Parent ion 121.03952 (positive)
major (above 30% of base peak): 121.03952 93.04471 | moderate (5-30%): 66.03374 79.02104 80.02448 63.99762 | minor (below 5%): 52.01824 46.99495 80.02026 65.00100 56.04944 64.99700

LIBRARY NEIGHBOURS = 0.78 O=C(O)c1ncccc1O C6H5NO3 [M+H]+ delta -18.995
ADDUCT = [M+H-H2O]+
FORMULA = C6H6N2O2
FRAGMENTS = 93.04471 C5H5N2+
CLASS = Organoheterocyclic compounds > Azoles > Imidazoles
SMILES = O=C(O)C=Cc1cnc[nH]1
NAME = urocanic acid
REPORTED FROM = Homo sapiens
INSTRUMENT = Orbitrap ID-X, MSn scans merged into one pseudo-MS2
COLLISION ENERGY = NCE 20/40/45/60 merged
